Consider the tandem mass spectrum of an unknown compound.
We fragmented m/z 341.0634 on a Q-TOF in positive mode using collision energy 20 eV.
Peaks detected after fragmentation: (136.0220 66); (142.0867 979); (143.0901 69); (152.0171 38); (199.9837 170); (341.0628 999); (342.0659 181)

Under [M+H]+, neutral M equals 341.0634 - 1.0073 = 340.0561 Da.
Candidate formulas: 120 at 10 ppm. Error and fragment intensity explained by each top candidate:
C14H14ClFN4OS +0.1 ppm, 88%
C11H17FN2O5S2 -0.5 ppm, 88%
C13H14FN4O2PS +0.6 ppm, 88%
C10H15F2N4O3PS -2.7 ppm, 88%
C14H16N2O4S2 +2.9 ppm, 88%
Tied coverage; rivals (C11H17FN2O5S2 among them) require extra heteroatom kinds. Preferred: C14H16N2O4S2, +2.9 ppm, RDBE 8.
Annotated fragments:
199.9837 C7H6NO2S2+, loss of C7H11NO2
142.0867 C7H12NO2+, loss of C7H5NO2S2
136.0220 C7H6NS+, loss of C7H11NO4S
Proposed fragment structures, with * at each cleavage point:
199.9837 *S(=O)(=O)c1cnc2ccsc2c1
142.0867 *N1CCC(C(=O)O)C1CC
136.0220 *c1cnc2ccsc2c1
These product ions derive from CCC1C(C(=O)O)CCN1S(=O)(=O)c1cnc2ccsc2c1, molecular formula C14H16N2O4S2.
